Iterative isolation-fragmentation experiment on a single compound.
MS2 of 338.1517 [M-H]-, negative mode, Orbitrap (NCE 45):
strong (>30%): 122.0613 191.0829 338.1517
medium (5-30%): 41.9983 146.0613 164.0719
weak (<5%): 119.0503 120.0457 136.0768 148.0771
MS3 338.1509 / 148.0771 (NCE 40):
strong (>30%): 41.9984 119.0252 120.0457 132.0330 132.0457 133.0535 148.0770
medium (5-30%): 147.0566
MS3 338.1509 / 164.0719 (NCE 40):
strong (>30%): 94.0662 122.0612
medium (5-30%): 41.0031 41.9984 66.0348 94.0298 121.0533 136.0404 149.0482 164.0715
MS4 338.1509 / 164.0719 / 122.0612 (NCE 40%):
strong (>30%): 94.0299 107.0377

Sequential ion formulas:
C19H20N3O3-, minus C10H10N2O2 gives C9H10NO-
C19H20N3O3-, minus C10H10N2O gives C9H10NO2-, minus C2H2O gives C7H8NO-
Neutral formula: C19H21N3O3
Putative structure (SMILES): c1cccc(C(=O)N2CCN(C(=O)c3cc(CC)[nH]c(=O)c3)CC2)c1
